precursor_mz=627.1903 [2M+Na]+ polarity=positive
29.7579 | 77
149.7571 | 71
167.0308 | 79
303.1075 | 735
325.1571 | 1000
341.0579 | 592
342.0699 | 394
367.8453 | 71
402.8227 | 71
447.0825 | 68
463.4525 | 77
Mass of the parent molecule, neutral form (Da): 302.0991
Deduce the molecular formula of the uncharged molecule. C12H13F3N4O2
MS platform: Bruker timsTOF Pro 2
CE: 20/40/60 eV combined
Collision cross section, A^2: 231.6
